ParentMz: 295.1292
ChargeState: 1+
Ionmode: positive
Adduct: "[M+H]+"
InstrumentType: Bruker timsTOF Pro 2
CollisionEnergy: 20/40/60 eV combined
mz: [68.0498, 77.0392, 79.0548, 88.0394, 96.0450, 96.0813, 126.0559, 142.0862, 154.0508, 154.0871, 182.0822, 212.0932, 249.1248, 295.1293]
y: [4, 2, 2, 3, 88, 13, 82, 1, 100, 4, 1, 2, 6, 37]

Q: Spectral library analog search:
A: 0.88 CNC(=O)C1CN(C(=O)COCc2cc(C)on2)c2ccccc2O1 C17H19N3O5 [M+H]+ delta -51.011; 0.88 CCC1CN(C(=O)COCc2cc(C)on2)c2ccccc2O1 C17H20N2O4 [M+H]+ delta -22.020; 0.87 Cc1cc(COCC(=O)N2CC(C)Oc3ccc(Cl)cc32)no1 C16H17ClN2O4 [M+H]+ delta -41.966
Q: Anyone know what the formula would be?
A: C14H18N2O5
Q: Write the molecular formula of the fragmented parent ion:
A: C14H19N2O5+
Q: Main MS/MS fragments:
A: 249.1248 C13H17N2O3+; 154.0508 C7H8NO3+; 126.0559 C6H8NO2+; 96.0813 C6H10N+; 96.0450 C5H6NO+
Q: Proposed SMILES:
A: Cc1cc(COCC(=O)N2C3CCC(C3)C2C(=O)O)no1
Q: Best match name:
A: (1R,3S,4S)-2-{2-[(5-methyl-1,2-oxazol-3-yl)methoxy]acetyl}-2-azabicyclo[2.2.1]heptane-3-carboxylic acid
